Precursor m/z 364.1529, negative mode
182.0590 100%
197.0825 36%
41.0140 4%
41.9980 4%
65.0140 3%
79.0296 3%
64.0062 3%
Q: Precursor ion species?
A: [M-H]-
Q: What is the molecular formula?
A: C18H19N7O2
Q: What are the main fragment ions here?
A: 197.0825 C11H9N4-, 182.0590 C10H6N4-, 41.9980 CNO-
Q: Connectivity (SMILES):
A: c1c(C(OC)C(=O)Nc2[nH]nc3c2c(-c2ccccc2)nn3C)cnn1C
Q: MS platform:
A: Orbitrap ID-X
Q: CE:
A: NCE 60
